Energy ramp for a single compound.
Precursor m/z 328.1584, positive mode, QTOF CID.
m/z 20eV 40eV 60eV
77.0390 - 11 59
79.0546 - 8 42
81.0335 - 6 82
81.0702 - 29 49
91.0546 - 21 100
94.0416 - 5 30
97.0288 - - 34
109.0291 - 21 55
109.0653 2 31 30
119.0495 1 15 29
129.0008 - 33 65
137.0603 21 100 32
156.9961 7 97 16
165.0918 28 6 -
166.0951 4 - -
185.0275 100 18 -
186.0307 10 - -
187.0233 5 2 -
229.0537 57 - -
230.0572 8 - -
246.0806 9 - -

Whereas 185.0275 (C8H9O3S+) is the most intense fragment under gentle conditions, 91.0546 (C7H7+) prevails under harsh ones.
Question: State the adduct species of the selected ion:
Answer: [M+H]+
Question: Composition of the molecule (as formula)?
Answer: C16H25NO4S
Question: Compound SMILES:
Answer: CCOc1ccc(OCC)c(S(=O)(=O)NC2CCCCC2)c1
